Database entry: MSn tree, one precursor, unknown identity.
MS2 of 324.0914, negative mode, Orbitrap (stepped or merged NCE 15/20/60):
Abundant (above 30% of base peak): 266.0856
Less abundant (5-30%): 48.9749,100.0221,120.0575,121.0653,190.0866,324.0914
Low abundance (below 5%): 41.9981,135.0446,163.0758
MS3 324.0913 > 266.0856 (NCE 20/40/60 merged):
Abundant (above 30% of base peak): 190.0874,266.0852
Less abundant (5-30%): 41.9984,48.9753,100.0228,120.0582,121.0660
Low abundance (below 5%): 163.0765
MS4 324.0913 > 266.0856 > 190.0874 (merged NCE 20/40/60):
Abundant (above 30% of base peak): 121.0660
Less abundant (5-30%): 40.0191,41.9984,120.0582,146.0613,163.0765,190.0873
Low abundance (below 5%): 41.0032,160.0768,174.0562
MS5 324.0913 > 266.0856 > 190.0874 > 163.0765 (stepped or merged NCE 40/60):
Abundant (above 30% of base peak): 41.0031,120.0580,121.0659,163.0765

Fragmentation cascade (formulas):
C15H18NO5S- -(C2H2O2)-> C13H16NO3S- -(C2H4OS)-> C11H12NO2- -(CHN)-> C10H11O2-
{"adduct": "[M-H]-", "formula": "C15H19NO5S", "smiles": "Cc1cc(C(=O)N2CC[S+]([O-])CC2)cc(C)c1OCC(=O)O"}
